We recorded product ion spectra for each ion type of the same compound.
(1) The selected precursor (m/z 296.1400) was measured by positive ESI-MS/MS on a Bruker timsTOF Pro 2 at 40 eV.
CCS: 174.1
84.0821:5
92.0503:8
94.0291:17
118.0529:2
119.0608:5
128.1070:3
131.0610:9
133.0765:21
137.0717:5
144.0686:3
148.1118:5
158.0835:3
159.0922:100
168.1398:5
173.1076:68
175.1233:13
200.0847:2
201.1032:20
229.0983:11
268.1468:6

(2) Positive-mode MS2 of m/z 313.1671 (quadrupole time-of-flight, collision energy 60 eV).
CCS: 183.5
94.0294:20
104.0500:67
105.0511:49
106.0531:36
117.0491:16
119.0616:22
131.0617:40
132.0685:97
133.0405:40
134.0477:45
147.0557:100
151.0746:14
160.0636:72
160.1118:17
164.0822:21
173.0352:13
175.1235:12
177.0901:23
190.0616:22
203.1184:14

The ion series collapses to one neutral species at 312.1593 from 296.1400 as [M+H-NH3]+; 312.1598 from 313.1671 as [M+H]+.
Formula	C17H20N4O2
Fragments	from the [M+H]+ precursor, 160.0636 C9H8N2O+, 147.0557 C8H7N2O+, 134.0477 C7H6N2O+, 132.0685 C8H8N2+, 104.0500 C7H6N+
Smiles	NC(=O)c1ccc(NC(=O)c2ccc[nH]2)cc1N1CCCCC1
